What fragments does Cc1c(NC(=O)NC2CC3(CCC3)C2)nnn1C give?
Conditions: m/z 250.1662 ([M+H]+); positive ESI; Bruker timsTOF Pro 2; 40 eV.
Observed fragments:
139.0622 100% <C5H7N4O+>; 113.0827 14% <C4H9N4+>; 95.0860 10% <C7H11+>; 111.0560 9% <C5H7N2O+>; 83.0608 9% <C4H7N2+>; 85.0763 9% <C4H9N2+>; 93.0706 7% <C7H9+>; 77.0388 6% <C6H5+>;
91.0543 5% <C7H7+>; 84.0686 3% <C4H8N2+>; 67.0546 2% <C5H7+>; 156.0889 2% <C5H10N5O+>
Collision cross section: 164.1
